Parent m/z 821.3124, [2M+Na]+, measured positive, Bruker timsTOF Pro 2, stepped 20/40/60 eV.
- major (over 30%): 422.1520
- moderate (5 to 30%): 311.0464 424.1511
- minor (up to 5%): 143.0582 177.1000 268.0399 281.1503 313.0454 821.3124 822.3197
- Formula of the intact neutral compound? C21H25N3O3S
- What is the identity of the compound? N-[(2-benzenesulfonamidophenyl)methyl]-3-(cyclopropylmethyl)azetidine-1-carboxamide
- Please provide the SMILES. O=C(NCc1ccccc1NS(=O)(=O)c1ccccc1)N1CC(CC2CC2)C1
